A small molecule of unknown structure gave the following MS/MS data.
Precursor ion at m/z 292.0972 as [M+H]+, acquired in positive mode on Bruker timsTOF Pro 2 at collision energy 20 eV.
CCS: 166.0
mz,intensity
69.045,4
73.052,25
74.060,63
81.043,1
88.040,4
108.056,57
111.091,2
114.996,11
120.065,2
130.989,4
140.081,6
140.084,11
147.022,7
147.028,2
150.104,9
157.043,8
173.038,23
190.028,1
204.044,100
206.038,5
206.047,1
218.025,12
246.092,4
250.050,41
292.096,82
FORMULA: C10H17N3O5S
SMILES: COCC(NS(=O)(=O)c1cnn(C(C)C)c1)C(=O)O
NAME: 3-methoxy-2-[1-(propan-2-yl)-1H-pyrazole-4-sulfonamido]propanoic acid
